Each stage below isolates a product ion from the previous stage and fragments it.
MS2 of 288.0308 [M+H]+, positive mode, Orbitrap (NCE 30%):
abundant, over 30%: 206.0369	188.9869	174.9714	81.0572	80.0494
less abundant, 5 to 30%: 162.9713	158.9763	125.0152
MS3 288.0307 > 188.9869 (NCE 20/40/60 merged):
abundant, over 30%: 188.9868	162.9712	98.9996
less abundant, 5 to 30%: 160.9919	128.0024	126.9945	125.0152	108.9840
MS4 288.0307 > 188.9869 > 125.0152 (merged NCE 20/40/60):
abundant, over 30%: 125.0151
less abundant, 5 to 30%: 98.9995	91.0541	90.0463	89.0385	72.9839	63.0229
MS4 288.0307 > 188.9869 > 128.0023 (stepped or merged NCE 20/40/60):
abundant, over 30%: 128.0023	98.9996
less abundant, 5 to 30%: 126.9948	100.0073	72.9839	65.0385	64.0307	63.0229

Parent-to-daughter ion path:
C11H12Cl2N3O2+ -(C3H5N3O)-> C8H7Cl2O+ -(CHClO)-> C7H6Cl+
C11H12Cl2N3O2+ -(C3H5N3O)-> C8H7Cl2O+ -(C2H2Cl)-> C6H5ClO+
1. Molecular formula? C11H11Cl2N3O2
2. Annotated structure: OCc1cn(CCOc2c(Cl)cccc2Cl)nn1
